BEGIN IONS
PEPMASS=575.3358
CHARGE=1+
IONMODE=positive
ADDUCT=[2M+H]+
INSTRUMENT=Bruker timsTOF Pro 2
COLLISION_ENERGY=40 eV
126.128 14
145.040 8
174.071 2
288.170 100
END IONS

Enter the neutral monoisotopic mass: 287.1634. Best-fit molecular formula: C16H21N3O2. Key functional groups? amide, alcohol, pyridine, piperidine. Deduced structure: CCC1(CO)CCN(C(=O)c2ccc3cc[nH]c3n2)CC1.
